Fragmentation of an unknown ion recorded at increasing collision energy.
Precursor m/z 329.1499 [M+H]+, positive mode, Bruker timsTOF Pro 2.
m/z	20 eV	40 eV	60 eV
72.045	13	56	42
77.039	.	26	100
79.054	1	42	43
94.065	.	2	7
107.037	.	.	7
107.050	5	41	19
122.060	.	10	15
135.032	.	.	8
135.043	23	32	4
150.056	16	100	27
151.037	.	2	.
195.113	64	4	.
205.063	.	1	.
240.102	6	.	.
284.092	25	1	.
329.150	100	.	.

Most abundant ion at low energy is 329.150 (C18H21N2O4+); at high energy it is 77.039 (C6H5+).
What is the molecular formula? C18H20N2O4
Inferred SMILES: COc1cc(C(=O)N(C)C)ccc1NC(=O)C1CC1c1ccco1
